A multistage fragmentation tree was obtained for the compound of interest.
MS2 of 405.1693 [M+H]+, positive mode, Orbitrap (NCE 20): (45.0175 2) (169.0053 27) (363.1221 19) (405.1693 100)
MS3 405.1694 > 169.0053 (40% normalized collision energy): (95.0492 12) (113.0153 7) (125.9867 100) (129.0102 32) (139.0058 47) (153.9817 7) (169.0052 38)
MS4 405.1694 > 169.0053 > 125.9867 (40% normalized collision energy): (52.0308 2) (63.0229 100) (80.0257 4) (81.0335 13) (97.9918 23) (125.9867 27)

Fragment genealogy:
C20H26ClN4O3+ -(C12H20N4O)-> C8H6ClO2+ -(C2H3O)-> C6H3ClO+
1. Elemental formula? C20H25ClN4O3
2. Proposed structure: CCCOc1cc(N2CCN(C(=O)c3cc(Cl)ccc3OC)CC2)nc(C)n1
